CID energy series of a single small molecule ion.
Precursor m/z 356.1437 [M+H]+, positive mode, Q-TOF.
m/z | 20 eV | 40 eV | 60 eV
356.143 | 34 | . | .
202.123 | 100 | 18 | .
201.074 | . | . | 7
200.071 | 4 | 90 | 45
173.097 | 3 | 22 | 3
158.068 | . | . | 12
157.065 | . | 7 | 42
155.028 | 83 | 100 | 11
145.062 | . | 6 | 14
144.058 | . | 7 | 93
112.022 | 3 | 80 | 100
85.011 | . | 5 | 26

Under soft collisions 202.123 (C13H16NO+) leads; under hard collisions 112.022 (C5H6NS+) leads.
Fragments	202.123 C13H16NO+; 200.071 C12H10NO2+; 173.097 C12H13O+; 157.065 C11H9O+; 155.028 C6H7N2OS+; 144.058 C5H10N3S+; 112.022 C5H6NS+
Formula	C19H21N3O2S
Smiles	O=C(NCCc1cscn1)N1CCC2(C=Cc3ccccc3O2)CC1
